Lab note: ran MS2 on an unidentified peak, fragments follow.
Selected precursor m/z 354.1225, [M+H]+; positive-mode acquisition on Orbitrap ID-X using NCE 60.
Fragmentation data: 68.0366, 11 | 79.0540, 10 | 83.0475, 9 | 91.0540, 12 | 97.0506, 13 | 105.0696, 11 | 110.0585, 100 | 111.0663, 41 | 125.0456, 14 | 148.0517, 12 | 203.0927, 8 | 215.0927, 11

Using [M+H]+, the arithmetic 354.1225 - 1.0073 gives 353.1152 Da for M.
Mass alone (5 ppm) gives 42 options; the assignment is C14H19N5O4S, error -1.6 ppm, RDBE 8.
Consistent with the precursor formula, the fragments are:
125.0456 C4H5N4O+, loss of C10H15NO3S
111.0663 C4H7N4+, loss of C10H13NO4S
110.0585 C4H6N4+, loss of C10H14NO4S
97.0506 C3H5N4+, loss of C11H15NO4S
91.0540 C7H7+, loss of C7H13N5O4S; benzyl/tropylium
Annotation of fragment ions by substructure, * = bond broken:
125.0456 *Oc1cnc(N)nc1N
111.0663 *c1cnc(N)nc1N
110.0585 *c1cnc(N)nc1N
The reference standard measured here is Gefapixant, C14H19N5O4S, COc1cc(C(C)C)c(Oc2cnc(N)nc2N)cc1S(N)(=O)=O.
